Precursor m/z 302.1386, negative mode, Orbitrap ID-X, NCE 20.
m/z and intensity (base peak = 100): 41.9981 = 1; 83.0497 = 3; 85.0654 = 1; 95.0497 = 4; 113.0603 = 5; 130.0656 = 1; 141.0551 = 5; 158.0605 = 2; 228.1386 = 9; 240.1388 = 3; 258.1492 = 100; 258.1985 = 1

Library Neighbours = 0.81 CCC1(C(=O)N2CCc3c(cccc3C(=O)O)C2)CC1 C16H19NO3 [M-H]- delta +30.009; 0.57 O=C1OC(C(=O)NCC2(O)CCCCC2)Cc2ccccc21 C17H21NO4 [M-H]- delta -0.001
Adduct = [M-H]-
Neutral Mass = 303.1471
Formula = C17H21NO4
Precursor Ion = C17H20NO4-
Fragments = 258.1492 C16H20NO2-; 240.1388 C16H18NO-; 228.1386 C15H18NO-; 141.0551 C7H9O3-; 113.0603 C6H9O2-; 95.0497 C6H7O-; 83.0497 C5H7O-
Neutral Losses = CO2 (carbon dioxide) to 258.1492
Smiles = O=C(O)C1c2ccccc2CCN1C(=O)CCC1CCCO1
